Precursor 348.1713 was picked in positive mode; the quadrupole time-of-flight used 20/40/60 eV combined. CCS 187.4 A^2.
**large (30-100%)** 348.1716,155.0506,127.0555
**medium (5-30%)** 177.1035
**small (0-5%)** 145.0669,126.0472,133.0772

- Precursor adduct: [M+H]+
- Theoretical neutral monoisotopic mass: 347.1634
- Looking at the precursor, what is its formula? C21H22N3O2+
- Can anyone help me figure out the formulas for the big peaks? 177.1035 C10H13N2O+, 155.0506 C11H7O+, 127.0555 C10H7+
- Ion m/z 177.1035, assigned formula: C10H13N2O+
- Product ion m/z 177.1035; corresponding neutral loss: C11H9NO
- From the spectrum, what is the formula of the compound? C21H21N3O2
- Degree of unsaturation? 13
- Present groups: amide; aniline nitrogen; benzene ring; pyridine; morpholine
- Report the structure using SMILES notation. O=C(NCc1cccc(N2CCOCC2)n1)c1ccc2ccccc2c1
